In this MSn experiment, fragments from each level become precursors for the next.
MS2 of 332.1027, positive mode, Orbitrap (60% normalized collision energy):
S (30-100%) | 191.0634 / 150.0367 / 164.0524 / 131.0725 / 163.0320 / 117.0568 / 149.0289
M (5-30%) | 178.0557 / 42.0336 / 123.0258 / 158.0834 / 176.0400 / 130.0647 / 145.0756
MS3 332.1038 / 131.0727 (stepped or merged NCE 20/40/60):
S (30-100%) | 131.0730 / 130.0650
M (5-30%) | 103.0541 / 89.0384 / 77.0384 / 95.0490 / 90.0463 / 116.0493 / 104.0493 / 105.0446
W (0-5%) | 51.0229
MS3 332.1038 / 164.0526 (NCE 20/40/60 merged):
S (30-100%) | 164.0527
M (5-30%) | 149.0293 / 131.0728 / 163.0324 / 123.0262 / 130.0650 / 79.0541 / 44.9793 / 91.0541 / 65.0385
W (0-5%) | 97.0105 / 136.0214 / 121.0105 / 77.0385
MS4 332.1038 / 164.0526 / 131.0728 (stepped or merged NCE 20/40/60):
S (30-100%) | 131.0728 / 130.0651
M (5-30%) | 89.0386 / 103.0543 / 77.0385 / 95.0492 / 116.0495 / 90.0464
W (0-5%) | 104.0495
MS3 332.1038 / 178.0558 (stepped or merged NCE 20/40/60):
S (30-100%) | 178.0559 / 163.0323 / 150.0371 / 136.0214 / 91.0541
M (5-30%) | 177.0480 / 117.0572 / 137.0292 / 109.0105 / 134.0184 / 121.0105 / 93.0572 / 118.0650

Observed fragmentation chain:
C14H17F3N3OS+, minus C5H7F3N2O gives C9H10NS+, minus HS gives C9H9N+
C14H17F3N3OS+, minus C5H7F3NO gives C9H10N2S+
1. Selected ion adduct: [M+H]+
2. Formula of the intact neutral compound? C14H16F3N3OS
3. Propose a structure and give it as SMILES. Cn1cc(-c2ccc(CCNC(=O)CCC(F)(F)F)s2)cn1
